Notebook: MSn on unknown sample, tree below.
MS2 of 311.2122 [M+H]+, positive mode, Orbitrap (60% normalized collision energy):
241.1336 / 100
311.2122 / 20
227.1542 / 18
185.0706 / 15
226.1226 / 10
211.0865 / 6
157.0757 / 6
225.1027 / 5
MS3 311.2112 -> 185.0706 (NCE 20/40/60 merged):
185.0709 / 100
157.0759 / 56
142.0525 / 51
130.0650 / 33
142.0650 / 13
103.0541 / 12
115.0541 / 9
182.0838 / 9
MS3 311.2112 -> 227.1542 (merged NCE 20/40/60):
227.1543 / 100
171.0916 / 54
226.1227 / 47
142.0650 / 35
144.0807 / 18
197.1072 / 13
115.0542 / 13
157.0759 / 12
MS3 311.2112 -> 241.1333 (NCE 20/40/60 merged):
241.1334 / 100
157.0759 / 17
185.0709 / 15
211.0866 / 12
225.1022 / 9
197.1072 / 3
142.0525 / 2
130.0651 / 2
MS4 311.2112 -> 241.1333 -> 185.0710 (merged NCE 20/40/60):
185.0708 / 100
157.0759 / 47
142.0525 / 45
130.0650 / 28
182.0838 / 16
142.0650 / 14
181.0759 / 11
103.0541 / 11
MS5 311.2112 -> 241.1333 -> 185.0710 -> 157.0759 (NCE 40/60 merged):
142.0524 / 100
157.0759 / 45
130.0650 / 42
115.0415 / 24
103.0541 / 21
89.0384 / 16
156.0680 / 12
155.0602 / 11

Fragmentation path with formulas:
C20H27N2O+ -(C9H18)-> C11H9N2O+
C20H27N2O+ -(C5H8O)-> C15H19N2+
C20H27N2O+ -(C5H10)-> C15H17N2O+ -(C4H8)-> C11H9N2O+ -(CO)-> C10H9N2+
{"formula": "C20H26N2O", "smiles": "CCCCCNc1c2c(nc3ccccc13)CC(C)(C)CC2=O"}
